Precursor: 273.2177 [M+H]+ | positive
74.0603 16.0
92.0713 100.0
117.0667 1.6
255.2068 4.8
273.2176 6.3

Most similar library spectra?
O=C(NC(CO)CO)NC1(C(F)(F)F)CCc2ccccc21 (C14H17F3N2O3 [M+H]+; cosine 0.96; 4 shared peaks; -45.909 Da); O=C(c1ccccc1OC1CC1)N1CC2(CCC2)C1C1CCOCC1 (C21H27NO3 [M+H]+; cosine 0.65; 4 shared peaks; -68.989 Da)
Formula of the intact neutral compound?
C14H28N2O3
Precursor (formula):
C14H29N2O3+
Top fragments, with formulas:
255.2068 C14H27N2O2+, 92.0713 C3H10NO2+, 74.0603 C3H8NO+
Can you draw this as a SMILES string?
CC(C)C1CCCC(NC(=O)NC(CO)CO)CC1
Instrument:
Bruker timsTOF Pro 2
Energy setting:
20 eV
Collision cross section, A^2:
171.9
